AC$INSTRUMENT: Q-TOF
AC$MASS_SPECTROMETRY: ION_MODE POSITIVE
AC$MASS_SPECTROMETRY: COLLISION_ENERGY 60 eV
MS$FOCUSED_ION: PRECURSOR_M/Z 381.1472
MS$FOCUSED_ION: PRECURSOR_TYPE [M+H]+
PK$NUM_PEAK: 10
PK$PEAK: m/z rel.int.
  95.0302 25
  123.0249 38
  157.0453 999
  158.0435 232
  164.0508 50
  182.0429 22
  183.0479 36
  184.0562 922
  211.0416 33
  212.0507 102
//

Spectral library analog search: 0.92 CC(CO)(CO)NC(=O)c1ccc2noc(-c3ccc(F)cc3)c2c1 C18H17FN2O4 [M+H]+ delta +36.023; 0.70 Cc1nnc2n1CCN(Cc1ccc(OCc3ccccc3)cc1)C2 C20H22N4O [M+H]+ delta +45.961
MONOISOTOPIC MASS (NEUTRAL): 380.1397
Formulas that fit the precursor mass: C19H17FN6O2 (+0.6 ppm), C12H25N6O4PS (+1.0 ppm), C14H20N8O3S (+5.3 ppm), C10H25FN4O8S (+5.8 ppm); 120 CHNOPSFCl formulas within 10 ppm
Composition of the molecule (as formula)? C19H17FN6O2
Molecular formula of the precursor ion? C19H18FN6O2+
Compound: 3-(4-fluorophenyl)-N-[1-(1H-1,2,3,4-tetrazol-5-yl)butyl]-2,1-benzoxazole-5-carboxamide
Annotated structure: n1nn[nH]c1C(CCC)NC(=O)c1ccc2noc(-c3ccc(F)cc3)c2c1
